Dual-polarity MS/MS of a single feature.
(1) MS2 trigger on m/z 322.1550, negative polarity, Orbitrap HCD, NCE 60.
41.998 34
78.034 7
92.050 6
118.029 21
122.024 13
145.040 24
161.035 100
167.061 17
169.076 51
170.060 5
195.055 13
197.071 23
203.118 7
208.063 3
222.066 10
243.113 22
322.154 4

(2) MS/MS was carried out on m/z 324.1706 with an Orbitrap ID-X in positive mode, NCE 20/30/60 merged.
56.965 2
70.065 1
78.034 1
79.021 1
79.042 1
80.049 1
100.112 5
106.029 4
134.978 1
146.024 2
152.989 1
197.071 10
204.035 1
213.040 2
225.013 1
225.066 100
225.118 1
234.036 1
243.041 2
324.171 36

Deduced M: 323.1623 from 322.1550 as [M-H]-, 323.1633 from 324.1706 as [M+H]+.
Formula: C19H21N3O2
Fragments: from the [M-H]- precursor, 197.071 C12H9N2O-, 169.076 C11H9N2-, 161.035 C8H5N2O2-, 145.040 C8H5N2O-, 41.998 CNO-
Smiles: N(C(=O)c1ccncc1)c1ccccc1C(=O)NC1CCCCC1
